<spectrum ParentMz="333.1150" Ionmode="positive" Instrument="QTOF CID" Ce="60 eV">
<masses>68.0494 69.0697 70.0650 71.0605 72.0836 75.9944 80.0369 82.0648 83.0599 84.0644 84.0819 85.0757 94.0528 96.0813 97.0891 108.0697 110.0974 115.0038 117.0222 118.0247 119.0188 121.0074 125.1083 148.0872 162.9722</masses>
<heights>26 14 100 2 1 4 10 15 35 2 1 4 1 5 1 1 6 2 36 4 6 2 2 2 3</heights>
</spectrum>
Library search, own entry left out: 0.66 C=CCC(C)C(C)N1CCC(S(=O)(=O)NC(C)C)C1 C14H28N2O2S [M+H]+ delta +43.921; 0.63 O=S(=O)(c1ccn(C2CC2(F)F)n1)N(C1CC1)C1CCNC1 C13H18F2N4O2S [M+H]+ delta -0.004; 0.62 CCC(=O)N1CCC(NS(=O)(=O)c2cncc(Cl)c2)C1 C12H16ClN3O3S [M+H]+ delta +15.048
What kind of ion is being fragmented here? [M+H]+
Neutral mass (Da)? 332.1074
Formula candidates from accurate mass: C13H21ClN4O2S (+1.1 ppm), C9H22FN4O4PS (-1.9 ppm), C19H21FS2 (+2.6 ppm), C17H18FN2O2P (-3.8 ppm), C16H23ClFO2P (-9.3 ppm); 78 CHNOPSFCl formulas within 10 ppm
Formula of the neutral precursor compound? C13H21ClN4O2S
Write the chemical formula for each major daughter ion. 110.0974 C7H12N+; 96.0813 C6H10N+; 83.0599 C4H7N2+; 82.0648 C5H8N+; 80.0369 C4H4N2+; 70.0650 C4H8N+; 69.0697 C5H9+; 68.0494 C4H6N+
Which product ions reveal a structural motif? 70.0650 = pyrrolinium (proline/pyrrolidine immonium)
SMILES: Cn1ncc(Cl)c1S(=O)(=O)NC1CCN(C2CCCC2)C1
Which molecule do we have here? 4-chloro-N-(1-cyclopentylpyrrolidin-3-yl)-1-methyl-1H-pyrazole-5-sulfonamide
